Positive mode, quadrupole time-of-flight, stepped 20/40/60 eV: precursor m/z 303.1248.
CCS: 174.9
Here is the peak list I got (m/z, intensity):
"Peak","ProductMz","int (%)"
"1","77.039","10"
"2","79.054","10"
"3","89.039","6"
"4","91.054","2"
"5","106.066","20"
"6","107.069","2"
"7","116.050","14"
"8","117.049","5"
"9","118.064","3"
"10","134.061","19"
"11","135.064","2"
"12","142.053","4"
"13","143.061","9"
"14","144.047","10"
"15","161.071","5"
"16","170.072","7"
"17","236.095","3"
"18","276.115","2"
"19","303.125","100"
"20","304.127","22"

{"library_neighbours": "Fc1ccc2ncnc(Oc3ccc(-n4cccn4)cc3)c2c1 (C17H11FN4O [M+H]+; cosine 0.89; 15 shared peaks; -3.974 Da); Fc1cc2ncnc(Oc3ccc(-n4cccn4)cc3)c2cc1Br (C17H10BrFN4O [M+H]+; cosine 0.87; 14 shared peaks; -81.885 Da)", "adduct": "[M+H]+", "formula": "C18H14N4O", "precursor_ion": "C18H15N4O+", "smiles": "Cc1cccc2c(Oc3ccc(-n4cccn4)cc3)ncnc12", "name": "8-methyl-4-[4-(1H-pyrazol-1-yl)phenoxy]quinazoline"}
